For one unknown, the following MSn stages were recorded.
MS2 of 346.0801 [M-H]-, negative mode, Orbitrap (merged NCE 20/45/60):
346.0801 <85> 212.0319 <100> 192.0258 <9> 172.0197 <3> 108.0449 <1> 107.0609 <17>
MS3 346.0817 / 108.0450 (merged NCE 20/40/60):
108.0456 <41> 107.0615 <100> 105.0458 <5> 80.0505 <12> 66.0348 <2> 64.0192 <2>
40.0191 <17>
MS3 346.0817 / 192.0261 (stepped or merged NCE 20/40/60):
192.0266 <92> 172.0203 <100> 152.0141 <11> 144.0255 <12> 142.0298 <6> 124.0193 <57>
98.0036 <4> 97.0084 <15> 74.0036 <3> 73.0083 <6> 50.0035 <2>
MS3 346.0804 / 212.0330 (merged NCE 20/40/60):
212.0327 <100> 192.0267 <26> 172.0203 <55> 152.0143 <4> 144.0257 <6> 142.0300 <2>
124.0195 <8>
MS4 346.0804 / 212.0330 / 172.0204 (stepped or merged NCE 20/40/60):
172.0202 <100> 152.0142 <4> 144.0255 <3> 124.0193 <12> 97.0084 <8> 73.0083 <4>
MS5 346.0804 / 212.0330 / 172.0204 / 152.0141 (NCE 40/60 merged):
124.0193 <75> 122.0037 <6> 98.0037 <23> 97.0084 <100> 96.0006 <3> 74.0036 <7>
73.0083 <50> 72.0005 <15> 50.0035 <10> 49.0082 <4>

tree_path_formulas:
C17H11F3N3O2-, minus C7H7FN2O gives C10H4F2NO-
C17H11F3N3O2-, minus C7H6N2O gives C10H5F3NO-, minus F2H2 gives C10H3FNO-, minus FH gives C10H2NO-
- Anyone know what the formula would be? C17H12F3N3O2
- Title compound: 4-hydroxy-N-(4-methylpyridin-2-yl)-8-(trifluoromethyl)quinoline-3-carboxamide
- Tentative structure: C(F)(F)(F)c1cccc2c(=O)c(C(=O)Nc3cc(C)ccn3)c[nH]c12
